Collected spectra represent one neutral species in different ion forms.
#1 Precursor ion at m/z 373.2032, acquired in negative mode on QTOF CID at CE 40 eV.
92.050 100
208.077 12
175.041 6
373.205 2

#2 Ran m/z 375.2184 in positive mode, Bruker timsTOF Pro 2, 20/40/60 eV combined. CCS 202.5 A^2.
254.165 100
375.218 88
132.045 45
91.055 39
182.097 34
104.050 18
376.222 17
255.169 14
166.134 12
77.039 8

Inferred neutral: 374.2105 from 373.2032 as [M-H]-, 374.2111 from 375.2184 as [M+H]+
- State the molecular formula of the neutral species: C23H26N4O
- MS2 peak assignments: from the [M+H]+ precursor, 254.165 C16H20N3+; 182.097 C13H12N+; 132.045 C8H6NO+; 104.050 C7H6N+; 91.055 C7H7+
- In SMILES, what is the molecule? c1c(C2CCN(C(C(=O)Nc3ccccc3)c3ccccc3)CC2)cnn1C
